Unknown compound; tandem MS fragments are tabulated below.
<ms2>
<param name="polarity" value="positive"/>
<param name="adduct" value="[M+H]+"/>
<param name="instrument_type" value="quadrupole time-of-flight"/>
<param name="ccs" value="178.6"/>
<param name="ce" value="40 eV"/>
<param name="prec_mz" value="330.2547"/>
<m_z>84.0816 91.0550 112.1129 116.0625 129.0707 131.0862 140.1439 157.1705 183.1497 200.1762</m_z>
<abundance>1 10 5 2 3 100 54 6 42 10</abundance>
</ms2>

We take [M+H]+, so the intact neutral weighs 330.2547 - 1.0073 = 329.2474 Da.
Formula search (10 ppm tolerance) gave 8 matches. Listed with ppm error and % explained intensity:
C17H32FN3O2 -1.3 ppm, 51%
C20H31N3O +2.2 ppm, 100%
C13H28FN9 +6.8 ppm, 56%
On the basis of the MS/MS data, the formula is C20H31N3O (+2.2 ppm; 7 rings and double bonds).
Interpreting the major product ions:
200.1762 C10H22N3O+, loss of C10H10
183.1497 C10H19N2O+, loss of C10H13N
157.1705 C9H21N2+, loss of C11H11NO
140.1439 C9H18N+, loss of C11H14N2O
131.0862 C10H11+, loss of C10H21N3O
112.1129 C7H14N+, loss of C13H18N2O
91.0550 C7H7+, loss of C13H25N3O; benzyl/tropylium
This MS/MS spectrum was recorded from c12ccccc1CCCC2NC(=O)NCCC1CCN(CC)CC1, which has the formula C20H31N3O.
